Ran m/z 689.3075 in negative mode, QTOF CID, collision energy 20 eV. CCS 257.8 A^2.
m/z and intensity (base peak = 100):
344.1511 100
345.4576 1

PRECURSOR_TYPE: [2M-H]-. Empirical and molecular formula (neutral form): C19H23NO5.
